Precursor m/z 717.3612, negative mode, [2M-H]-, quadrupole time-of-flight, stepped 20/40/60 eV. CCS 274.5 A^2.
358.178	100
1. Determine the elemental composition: C19H25N3O4
2. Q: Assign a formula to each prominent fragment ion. 358.178 C19H24N3O4-
3. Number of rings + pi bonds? 9
